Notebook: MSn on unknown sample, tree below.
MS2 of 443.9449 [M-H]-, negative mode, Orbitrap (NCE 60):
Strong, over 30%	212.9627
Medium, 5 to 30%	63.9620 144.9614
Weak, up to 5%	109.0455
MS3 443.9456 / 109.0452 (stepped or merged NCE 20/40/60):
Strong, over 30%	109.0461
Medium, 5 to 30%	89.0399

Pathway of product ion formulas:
C16H9Cl2FN3O3S2-, minus C9H3Cl2N3O3S2 gives C7H6F-
So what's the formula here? C16H10Cl2FN3O3S2. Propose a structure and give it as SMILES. Clc1ccc(C(=O)Nc2nnc(S(=O)(=O)Cc3ccccc3F)s2)c(Cl)c1.
